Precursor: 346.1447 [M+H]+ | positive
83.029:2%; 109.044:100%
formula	C19H20FNO4
smiles	CC1CCN(C(=O)c2cc(=O)c(OCc3ccc(F)cc3)co2)CC1
instrument	Orbitrap ID-X
collision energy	60% (normalized)
